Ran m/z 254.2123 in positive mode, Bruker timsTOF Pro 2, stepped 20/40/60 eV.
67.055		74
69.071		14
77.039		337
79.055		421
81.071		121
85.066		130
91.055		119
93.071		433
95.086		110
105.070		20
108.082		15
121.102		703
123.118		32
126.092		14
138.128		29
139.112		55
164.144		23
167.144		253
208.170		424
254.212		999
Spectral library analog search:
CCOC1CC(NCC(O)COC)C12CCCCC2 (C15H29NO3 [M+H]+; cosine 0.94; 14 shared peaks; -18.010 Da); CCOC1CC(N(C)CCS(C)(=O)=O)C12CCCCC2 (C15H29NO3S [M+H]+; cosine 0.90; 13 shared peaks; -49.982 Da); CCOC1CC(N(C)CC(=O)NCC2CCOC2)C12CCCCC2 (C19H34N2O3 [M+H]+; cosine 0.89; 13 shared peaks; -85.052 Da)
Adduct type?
[M+H]+
Molecular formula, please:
C15H27NO2
Which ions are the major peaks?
208.170 C13H22NO+, 121.102 C9H13+, 93.071 C7H9+, 79.055 C6H7+, 77.039 C6H5+
Contained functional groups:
secondary amine
Structure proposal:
N(C1CCOC1)C1CC(OCC)C12CCCCC2
